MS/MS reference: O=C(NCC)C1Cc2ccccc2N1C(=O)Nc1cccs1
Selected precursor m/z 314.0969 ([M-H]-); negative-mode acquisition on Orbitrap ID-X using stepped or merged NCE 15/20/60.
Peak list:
> 30 %: 189.1017	116.0495 | 5–30 %: 314.0946	215.0808	144.0443 | ≤ 5 %: 118.0653	98.0060
